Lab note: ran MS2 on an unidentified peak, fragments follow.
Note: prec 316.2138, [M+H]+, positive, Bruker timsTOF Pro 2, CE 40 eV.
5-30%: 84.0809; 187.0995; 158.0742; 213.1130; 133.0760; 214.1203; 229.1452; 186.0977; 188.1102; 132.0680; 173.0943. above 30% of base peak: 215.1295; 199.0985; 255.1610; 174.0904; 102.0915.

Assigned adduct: [M+H]+. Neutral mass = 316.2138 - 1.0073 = 315.2065 Da.
Candidates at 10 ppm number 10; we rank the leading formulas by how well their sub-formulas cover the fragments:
C17H25N5O +1.9 ppm, 96%
C15H30N3O2P -3.3 ppm, 78%
C16H30ClN3O -3.9 ppm, 76%
C16H29NO5 +6.2 ppm, 74%
Fragment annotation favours C17H25N5O, with a +1.9 ppm error and RDBE of 8.
With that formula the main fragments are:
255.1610 C15H19N4+, loss of C2H7NO
215.1295 C12H15N4+, loss of C5H11NO
199.0985 C11H11N4+, loss of C6H15NO
102.0915 C5H12NO+, loss of C12H14N4
84.0809 C5H10N+, loss of C12H16N4O
Substructure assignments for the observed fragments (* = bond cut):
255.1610 *C(C)CN(CC(*)C)c1cccc(-n2cc(C)cn2)n1
199.0985 *CN(C*)c1cccc(-n2cc(C)cn2)n1
Structure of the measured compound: 2-[(2R,6S)-2,6-dimethyl-4-[6-(4-methyl-1H-pyrazol-1-yl)pyridin-2-yl]piperazin-1-yl]ethan-1-ol, C17H25N5O, Cc1cnn(-c2cccc(N3CC(C)N(CCO)C(C)C3)n2)c1.
